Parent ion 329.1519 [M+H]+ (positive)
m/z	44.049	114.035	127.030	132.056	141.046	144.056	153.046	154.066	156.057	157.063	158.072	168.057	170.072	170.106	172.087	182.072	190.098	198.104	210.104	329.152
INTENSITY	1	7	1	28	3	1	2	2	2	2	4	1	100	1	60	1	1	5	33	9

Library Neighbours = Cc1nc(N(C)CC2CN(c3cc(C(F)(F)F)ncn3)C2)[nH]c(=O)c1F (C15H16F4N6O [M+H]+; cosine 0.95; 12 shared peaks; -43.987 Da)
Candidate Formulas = C12H22F2N2O6 (+0.1 ppm), C16H17FN6O (-0.5 ppm), C17H25ClO4 (+1.5 ppm), C11H26ClN4O3P (+4.6 ppm); 27 CHNOPSFCl formulas within 5 ppm
Formula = C16H17FN6O
Fragments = 210.104 C10H13FN3O+, 198.104 C9H13FN3O+, 172.087 C10H10N3+, 170.072 C7H9FN3O+, 132.056 C7H6N3+
Rdbe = 11
Groups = nitrile, pyridine, pyrimidine, aryl fluoride
Smiles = Cc1nc(N(C)CC2CN(c3ccc(C#N)cn3)C2)[nH]c(=O)c1F
Instrument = Orbitrap ID-X
Collision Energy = NCE 45%
